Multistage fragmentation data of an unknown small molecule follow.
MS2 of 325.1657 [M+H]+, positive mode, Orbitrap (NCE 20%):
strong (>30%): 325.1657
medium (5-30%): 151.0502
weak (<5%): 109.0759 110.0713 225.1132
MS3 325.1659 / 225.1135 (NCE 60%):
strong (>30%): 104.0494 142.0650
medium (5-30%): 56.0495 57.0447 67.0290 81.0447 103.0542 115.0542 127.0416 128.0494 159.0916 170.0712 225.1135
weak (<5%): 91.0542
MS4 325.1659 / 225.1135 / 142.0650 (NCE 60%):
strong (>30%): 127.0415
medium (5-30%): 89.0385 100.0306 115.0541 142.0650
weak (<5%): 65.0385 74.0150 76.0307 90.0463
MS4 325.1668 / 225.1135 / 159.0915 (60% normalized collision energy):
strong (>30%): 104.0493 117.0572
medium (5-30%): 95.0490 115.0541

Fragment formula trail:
C18H21N4O2+, minus C5H8O2 gives C13H13N4+
formula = C18H20N4O2
smiles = CN(CC1COCCO1)c1cc(-c2ccccc2)nc2ccnn12
